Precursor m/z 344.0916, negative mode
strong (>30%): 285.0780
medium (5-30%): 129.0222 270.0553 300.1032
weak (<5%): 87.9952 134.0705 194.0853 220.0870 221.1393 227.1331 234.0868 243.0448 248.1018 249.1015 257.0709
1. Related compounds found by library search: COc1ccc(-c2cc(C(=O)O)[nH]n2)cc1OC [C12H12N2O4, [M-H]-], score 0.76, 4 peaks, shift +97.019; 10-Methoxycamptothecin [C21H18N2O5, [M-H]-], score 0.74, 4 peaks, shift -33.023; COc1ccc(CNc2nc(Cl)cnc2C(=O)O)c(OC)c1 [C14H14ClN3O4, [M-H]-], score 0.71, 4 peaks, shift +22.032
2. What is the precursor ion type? [M-H]-
3. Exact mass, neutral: 345.0993
4. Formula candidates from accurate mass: C16H24ClNOS2 (+0.3 ppm), C12H21ClFNO7 (-0.5 ppm), C16H16ClN5O2 (-1.1 ppm), C12H17FN5O4P (-3.9 ppm), C14H12F5N5 (-7.0 ppm); 75 CHNOPSFCl formulas within 10 ppm
5. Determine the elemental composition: C16H16ClN5O2
6. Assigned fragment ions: 300.1032 C15H15ClN5-; 270.0553 C13H9ClN5-; 129.0222 C5H6ClN2-
7. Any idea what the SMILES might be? Cc1nn(C)c(C=Cc2cc(C(=O)O)c3c(C)nn(C)c3n2)c1Cl
8. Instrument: Bruker timsTOF Pro 2
9. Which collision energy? 40 eV
10. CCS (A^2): 258.0
